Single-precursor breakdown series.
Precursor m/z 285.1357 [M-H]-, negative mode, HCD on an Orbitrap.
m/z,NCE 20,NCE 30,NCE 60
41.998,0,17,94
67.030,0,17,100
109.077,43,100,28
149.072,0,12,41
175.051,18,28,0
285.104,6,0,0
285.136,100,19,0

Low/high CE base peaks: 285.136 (C15H17N4O2-) / 67.030 (C3H3N2-).
formula: C15H18N4O2
smiles: Cc1ccc(C(N)=O)cc1NC(=O)c1cnn(C(C)C)c1
